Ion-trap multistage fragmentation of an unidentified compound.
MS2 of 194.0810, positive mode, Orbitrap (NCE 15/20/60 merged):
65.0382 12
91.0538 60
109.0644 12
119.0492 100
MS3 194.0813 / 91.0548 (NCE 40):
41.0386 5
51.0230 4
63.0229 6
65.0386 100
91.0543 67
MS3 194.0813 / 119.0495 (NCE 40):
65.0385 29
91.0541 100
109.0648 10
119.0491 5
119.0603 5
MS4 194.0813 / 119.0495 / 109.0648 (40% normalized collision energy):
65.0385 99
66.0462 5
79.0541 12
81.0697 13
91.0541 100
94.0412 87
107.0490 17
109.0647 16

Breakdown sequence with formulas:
C10H12NO3+, minus C3H5NO3 gives C7H7+
C10H12NO3+, minus C2H5NO2 gives C8H7O+
1. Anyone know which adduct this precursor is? [M+H]+
2. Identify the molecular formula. C10H11NO3
3. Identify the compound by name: 4-Methylhippuric acid
4. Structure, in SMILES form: Cc1ccc(C(=O)NCC(=O)O)cc1
